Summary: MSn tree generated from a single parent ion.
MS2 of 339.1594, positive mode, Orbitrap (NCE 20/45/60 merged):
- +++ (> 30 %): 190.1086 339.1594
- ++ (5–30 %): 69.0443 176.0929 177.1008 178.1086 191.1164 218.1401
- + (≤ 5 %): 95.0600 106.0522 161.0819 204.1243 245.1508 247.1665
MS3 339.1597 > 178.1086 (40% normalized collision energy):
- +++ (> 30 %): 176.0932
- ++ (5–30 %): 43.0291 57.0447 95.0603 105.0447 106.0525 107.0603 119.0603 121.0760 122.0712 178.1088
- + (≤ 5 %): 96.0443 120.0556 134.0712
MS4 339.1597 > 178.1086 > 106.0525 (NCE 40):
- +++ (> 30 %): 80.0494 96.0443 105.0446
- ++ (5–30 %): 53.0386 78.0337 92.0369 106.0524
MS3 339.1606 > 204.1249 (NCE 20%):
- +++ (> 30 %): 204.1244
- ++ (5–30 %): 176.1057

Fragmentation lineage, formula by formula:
C14H23N6O2S+ -(C6H11NO2S)-> C8H12N5+
C14H23N6O2S+ -(C4H9NO2S)-> C10H14N5+
ADDUCT: [M+H]+
FORMULA: C14H22N6O2S
SMILES: CCS(=O)(=O)N1CCN(c2nnc(-c3cccn3C)n2C)CC1
